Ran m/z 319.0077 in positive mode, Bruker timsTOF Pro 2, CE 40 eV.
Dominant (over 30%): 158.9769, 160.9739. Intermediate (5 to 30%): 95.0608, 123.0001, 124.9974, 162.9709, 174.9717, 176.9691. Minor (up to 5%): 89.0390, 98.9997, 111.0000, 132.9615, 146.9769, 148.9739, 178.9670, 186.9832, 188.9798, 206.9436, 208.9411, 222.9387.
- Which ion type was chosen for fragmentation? [M+H]+
- From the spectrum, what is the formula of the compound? C12H12Cl2N2O2S
- Annotate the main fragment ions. 158.9769 C7H5Cl2+, 146.9769 C6H5Cl2+, 123.0001 C7H4Cl+, 111.0000 C6H4Cl+, 95.0608 C5H7N2+
- Fragment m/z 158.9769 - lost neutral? C5H8N2O2S
- In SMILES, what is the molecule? c1cc(S(=O)(=O)n2ccnc2CC)c(Cl)c(C)c1Cl
- Identity: 1-(2,4-dichloro-3-methylbenzenesulfonyl)-2-ethyl-1H-imidazole
